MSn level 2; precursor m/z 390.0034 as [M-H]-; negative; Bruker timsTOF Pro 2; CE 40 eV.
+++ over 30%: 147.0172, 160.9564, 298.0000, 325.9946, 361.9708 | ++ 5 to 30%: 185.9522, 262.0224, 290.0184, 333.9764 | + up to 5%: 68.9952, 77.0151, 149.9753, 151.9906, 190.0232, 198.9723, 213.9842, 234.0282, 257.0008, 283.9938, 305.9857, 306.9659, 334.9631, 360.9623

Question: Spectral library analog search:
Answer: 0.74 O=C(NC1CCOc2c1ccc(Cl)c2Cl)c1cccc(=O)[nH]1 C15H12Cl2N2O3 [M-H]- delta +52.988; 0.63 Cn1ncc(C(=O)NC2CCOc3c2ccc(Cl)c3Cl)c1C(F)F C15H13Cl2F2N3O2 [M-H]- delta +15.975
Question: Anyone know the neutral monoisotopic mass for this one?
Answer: 391.0102
Question: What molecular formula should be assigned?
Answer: C15H10Cl2F3N3O2
Question: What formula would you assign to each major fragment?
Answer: 361.9708 C13H5Cl2F3N3O2-; 325.9946 C13H4ClF3N3O2-; 147.0172 C5H2F3N2-
Question: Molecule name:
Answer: N-(7,8-dichloro-3,4-dihydro-2H-1-benzopyran-4-yl)-2-(trifluoromethyl)pyrimidine-5-carboxamide
Question: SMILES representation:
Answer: O=C(NC1CCOc2c1ccc(Cl)c2Cl)c1cnc(C(F)(F)F)nc1
